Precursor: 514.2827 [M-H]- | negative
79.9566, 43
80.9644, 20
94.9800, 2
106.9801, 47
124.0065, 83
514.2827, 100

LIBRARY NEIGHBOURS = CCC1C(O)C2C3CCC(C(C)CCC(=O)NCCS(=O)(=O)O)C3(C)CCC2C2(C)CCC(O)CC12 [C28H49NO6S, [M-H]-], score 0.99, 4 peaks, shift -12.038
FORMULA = C26H45NO7S
FRAGMENTS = 124.0065 C2H6NO3S-; 106.9801 C2H3O3S-; 79.9566 O3S-
DIAGNOSTIC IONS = 124.0065 = taurine; 79.9566 = SO3 radical anion
CLASS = Lipids and lipid-like molecules > Steroids and steroid derivatives
SMILES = C12CC(O)C3(C)C(C(C)CCC(=O)NCCS(=O)(=O)O)CCC3C1C(O)CC1CC(O)CCC12C
REPORTED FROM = Homo sapiens
INSTRUMENT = Orbitrap ID-X
COLLISION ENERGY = NCE 60%
